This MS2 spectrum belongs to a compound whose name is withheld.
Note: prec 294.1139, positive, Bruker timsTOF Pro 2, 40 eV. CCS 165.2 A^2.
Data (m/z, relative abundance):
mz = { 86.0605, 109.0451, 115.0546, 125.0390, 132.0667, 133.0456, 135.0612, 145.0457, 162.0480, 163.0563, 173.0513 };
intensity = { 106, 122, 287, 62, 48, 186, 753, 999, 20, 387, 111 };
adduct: [M+H]+
neutral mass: 293.1063
precursor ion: C15H17FNO4+
fragments: 163.0563 C10H8FO+, 145.0457 C10H6F+, 135.0612 C9H8F+, 133.0456 C9H6F+, 115.0546 C9H7+
diagnostic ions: 109.0451 = fluorobenzyl
formula: C15H16FNO4
rdbe: 8
groups: carboxylic acid; amide; benzene ring; morpholine; aryl fluoride
smiles: c1c(F)cccc1C1CC1C(=O)N1CCOC(C(=O)O)C1
